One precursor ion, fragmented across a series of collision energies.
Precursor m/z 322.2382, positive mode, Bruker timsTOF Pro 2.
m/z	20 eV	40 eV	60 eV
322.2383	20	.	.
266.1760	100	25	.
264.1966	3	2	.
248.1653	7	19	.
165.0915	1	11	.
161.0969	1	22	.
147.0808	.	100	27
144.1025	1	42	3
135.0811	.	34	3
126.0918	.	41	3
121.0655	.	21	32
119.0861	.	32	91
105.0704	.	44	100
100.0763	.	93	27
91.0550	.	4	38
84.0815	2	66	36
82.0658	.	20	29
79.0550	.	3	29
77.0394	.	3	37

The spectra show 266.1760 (C15H24NO3+) as the strongest signal at low energy, with 105.0704 (C8H9+) taking its place at high energy.
adduct	[M+H]+
fragments	266.1760 C15H24NO3+; 248.1653 C15H22NO2+; 165.0915 C10H13O2+; 161.0969 C11H13O+; 147.0808 C10H11O+; 144.1025 C7H14NO2+; 135.0811 C9H11O+; 126.0918 C7H12NO+
formula	C19H31NO3
smiles	Cc1cccc(C)c1OCC(O)CNC1CC(C)(C)OC1(C)C
name	1-(2,6-dimethylphenoxy)-3-[(2,2,5,5-tetramethyloxolan-3-yl)amino]propan-2-ol
